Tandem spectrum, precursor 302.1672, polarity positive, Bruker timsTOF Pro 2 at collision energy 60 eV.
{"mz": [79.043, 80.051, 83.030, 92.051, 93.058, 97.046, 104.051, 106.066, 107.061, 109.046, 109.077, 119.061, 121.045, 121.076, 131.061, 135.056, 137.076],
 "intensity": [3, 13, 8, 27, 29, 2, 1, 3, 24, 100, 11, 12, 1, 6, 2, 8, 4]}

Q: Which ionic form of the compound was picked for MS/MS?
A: [M+H]+
Q: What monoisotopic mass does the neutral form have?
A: 301.1590
Q: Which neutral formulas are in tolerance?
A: C14H21F2N3O2 (-0.9 ppm), C17H20FN3O (+2.9 ppm), C9H19N9O3 (-3.9 ppm), C10H17F2N9 (+8.1 ppm), C8H24ClN7O3 (-9.9 ppm); 20 CHNOPSFCl formulas within 10 ppm
Q: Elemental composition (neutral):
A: C17H20FN3O
Q: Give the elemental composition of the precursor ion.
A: C17H21FN3O+
Q: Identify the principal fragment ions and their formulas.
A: 137.076 C9H10F+; 135.056 C7H7N2O+; 121.076 C7H9N2+; 109.046 C7H6F+
Q: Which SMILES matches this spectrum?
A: CC(C)(NCC(=O)NCc1cccnc1)c1cccc(F)c1
